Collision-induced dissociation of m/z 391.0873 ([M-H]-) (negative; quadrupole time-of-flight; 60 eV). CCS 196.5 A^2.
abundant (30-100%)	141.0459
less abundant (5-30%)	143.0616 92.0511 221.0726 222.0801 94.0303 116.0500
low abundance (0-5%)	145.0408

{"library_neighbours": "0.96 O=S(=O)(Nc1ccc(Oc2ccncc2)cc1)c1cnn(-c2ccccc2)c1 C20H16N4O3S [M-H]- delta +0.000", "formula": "C20H16N4O3S", "fragments": "143.0616 C9H7N2-; 141.0459 C9H5N2-; 94.0303 C5H4NO-; 92.0511 C6H6N-", "smiles": "O=S(=O)(Nc1ccc(Oc2ccccn2)cc1)c1cnn(-c2ccccc2)c1"}
